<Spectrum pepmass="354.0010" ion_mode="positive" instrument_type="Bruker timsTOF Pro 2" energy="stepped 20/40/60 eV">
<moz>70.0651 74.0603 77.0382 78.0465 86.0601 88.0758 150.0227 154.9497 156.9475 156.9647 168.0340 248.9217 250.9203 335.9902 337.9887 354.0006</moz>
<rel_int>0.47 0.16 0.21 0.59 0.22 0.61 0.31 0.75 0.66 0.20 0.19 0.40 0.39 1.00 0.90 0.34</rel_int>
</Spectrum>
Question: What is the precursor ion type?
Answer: [M+H]+
Question: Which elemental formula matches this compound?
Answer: C11H16BrNO5S
Question: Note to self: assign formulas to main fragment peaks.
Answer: 335.9902 C11H15BrNO4S+; 154.9497 C6H4Br+; 88.0758 C4H10NO+
Question: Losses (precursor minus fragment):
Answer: H2O (water) to 335.9902
Question: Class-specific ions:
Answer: 77.0382 = phenyl
Question: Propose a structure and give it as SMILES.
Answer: COc1ccc(Br)cc1S(=O)(=O)N(CCO)CCO
Question: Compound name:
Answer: 5-bromo-N,N-bis(2-hydroxyethyl)-2-methoxybenzene-1-sulfonamide
